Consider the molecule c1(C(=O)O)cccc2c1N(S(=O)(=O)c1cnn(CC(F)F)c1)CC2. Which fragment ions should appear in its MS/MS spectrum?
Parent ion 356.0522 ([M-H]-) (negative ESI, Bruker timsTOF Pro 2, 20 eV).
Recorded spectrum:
          mz    INTENSITY
     131.042          4.2
     195.005         30.1
     208.088          4.2
     210.999          3.4
     248.100         10.8
     285.050          5.4
     312.063        100.0
     356.051         10.0
CCS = 168.8
